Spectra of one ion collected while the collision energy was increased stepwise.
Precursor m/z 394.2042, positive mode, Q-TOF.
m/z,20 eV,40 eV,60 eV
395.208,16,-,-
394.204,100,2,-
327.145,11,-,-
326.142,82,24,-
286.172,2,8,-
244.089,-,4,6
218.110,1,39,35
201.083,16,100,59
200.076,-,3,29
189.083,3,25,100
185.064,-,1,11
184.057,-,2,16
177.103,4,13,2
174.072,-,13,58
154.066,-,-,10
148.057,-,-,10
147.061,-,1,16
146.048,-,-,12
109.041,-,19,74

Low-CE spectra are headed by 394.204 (C22H25FN5O+); high-CE spectra are headed by 189.083 (C11H10FN2+).
Adduct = [M+H]+
Fragments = 326.142 C17H17FN5O+, 218.110 C12H13FN3+, 201.083 C12H10FN2+, 200.076 C12H9FN2+, 189.083 C11H10FN2+, 185.064 C12H8FN+, 184.057 C12H7FN+, 177.103 C10H13N2O+
Formula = C22H24FN5O
Smiles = Cc1cc(C(=O)N2CCc3c(ncn3-c3ccc(F)cc3)C2)nn1C(C)C1CC1
